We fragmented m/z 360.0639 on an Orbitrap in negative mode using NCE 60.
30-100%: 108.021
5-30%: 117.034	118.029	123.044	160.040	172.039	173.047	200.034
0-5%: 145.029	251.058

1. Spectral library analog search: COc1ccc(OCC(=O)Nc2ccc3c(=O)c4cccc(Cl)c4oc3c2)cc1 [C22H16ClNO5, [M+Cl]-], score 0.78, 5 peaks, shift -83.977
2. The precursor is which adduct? [M+Cl]-
3. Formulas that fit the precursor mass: C7H19F3N5O2PS (-1.3 ppm), C18H15NO5 (-1.6 ppm), C11H12FN7O4 (+3.1 ppm), C11H15N7O3S (-3.7 ppm), C19H19NS2 (-4.3 ppm); 30 CHNOPSFCl formulas within 5 ppm
4. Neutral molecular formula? C18H15NO5
5. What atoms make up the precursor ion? C18H15ClNO5-
6. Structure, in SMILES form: COc1ccc(OCC(=O)Nc2cc(=O)oc3ccccc23)cc1
7. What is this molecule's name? 2-(4-methoxyphenoxy)-N-(2-oxo-2H-chromen-4-yl)acetamide
